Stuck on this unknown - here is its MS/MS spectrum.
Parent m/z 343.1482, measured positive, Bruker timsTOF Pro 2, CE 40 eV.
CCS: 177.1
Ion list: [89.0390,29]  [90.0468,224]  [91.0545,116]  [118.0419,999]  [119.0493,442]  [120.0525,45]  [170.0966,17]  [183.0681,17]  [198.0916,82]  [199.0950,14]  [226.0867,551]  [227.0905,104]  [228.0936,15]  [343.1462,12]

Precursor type [M+H]+; M(neutral) = 343.1482 - 1.0073 = 342.1409 Da.
Of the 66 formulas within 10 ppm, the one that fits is C19H22N2O2S (+2.1 ppm, RDBE 10).
Can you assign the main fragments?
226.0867 C14H12NO2+, loss of C5H11NS
198.0916 C13H12NO+, loss of C6H11NOS
119.0493 C8H7O+, loss of C11H16N2OS
118.0419 C8H6O+, loss of C11H17N2OS
91.0545 C7H7+, loss of C12H16N2O2S; benzyl/tropylium
90.0468 C7H6+, loss of C12H17N2O2S
Fragment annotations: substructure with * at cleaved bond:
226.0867 *C(=O)c1cccc(COc2ccc(C)nc2)c1
198.0916 *c1cccc(COc2ccc(C)nc2)c1
119.0493 *Cc1cccc(C(*)=O)c1
118.0419 *Cc1cccc(C(*)=O)c1
Candidate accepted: Cc1ccc(OCc2cccc(C(=O)N3CCCSCC3)c2)cn1, C19H22N2O2S.
